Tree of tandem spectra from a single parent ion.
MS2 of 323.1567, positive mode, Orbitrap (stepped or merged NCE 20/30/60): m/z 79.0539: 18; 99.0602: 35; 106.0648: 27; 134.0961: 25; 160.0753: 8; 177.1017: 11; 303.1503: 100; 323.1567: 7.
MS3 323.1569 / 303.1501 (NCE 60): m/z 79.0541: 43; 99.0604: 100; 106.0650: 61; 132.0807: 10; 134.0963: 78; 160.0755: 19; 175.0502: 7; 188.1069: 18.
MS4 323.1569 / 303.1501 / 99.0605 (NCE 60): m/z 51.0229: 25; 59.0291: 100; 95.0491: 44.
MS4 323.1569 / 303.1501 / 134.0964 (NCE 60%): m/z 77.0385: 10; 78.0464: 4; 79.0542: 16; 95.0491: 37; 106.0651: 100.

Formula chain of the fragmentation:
C17H21F2N2O2+, minus FH gives C17H20FN2O2+, minus C11H12N2O2 gives C6H8F+
C17H21F2N2O2+, minus FH gives C17H20FN2O2+, minus C8H8FNO2 gives C9H12N+
Adduct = [M+H]+
Formula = C17H20F2N2O2
Smiles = NC(=O)c1cccc2c1CCCN2C(=O)C1CCC(F)(F)CC1
